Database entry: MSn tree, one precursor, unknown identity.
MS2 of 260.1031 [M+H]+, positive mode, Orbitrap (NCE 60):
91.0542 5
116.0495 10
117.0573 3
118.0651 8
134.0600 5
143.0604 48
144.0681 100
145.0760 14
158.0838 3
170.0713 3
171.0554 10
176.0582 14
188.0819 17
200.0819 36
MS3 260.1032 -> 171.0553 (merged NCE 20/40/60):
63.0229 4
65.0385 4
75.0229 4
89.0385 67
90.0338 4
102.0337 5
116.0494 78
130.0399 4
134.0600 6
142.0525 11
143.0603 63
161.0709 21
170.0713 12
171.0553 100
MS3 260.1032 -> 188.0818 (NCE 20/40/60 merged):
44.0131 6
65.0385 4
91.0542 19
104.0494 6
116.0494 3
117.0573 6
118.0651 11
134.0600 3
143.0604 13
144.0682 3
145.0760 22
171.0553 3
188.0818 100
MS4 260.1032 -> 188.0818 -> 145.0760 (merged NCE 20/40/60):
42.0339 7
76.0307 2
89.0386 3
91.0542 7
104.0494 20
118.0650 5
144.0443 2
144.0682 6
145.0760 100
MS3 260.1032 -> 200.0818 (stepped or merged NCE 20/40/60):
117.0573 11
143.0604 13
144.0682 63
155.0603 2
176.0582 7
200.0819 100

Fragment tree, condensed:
C13H14N3O3+ -(C3H7NO2)-> C10H7N2O+
C13H14N3O3+ -(C3H4O2)-> C10H10N3O+ -(CHNO)-> C9H9N2+
C13H14N3O3+ -(C2H4O2)-> C11H10N3O+
What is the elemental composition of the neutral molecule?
C13H13N3O3
Report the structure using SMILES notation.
O=C(O)CCNC(=O)c1cccc(-n2ccnc2)c1
